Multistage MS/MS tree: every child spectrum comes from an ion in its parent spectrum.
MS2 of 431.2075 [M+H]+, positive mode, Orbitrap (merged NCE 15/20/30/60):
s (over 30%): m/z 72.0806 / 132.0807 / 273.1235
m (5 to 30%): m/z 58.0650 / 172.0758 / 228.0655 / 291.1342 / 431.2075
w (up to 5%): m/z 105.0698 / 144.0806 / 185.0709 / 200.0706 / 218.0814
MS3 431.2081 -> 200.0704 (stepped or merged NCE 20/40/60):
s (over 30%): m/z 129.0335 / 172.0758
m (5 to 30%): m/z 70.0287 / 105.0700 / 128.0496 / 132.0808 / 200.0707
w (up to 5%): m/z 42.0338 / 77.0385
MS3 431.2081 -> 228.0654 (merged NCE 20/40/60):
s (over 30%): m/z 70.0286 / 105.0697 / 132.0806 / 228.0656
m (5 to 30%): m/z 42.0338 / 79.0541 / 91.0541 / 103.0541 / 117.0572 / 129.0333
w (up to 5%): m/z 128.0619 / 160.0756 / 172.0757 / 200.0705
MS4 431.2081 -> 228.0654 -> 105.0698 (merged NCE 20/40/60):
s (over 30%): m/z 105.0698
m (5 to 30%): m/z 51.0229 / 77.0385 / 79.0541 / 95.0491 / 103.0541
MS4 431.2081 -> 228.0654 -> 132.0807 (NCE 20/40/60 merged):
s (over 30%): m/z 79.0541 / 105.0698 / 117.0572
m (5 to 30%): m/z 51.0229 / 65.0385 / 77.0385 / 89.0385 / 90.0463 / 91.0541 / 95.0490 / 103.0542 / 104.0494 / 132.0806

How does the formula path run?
C25H27N4O3+ -(C13H17N3O)-> C12H10NO2+
C25H27N4O3+ -(C12H17N3)-> C13H10NO3+ -(C5HNO3)-> C8H9+
C25H27N4O3+ -(C12H17N3)-> C13H10NO3+ -(C4O3)-> C9H10N+
Formula: C25H26N4O3
Smiles: Cc1c(C(O)=C2C(=O)C(=O)N(CCN(C)C)C2c2ccccc2)cnn1-c1ccccc1
